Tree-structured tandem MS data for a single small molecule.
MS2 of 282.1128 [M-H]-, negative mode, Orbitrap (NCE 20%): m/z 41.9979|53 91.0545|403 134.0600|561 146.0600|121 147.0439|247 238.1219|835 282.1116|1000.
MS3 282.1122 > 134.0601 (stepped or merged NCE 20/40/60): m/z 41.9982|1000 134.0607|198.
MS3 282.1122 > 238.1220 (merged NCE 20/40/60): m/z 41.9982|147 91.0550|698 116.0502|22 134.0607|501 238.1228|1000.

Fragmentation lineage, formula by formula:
C17H16NO3- -(C9H8O2)-> C8H8NO-
C17H16NO3- -(CO2)-> C16H16NO-
- what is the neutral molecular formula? C17H17NO3
- Name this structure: p-toluic-acid L-phenylalanine
- SMILES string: c1ccc(CC(NC(=O)c2ccc(C)cc2)C(=O)O)cc1
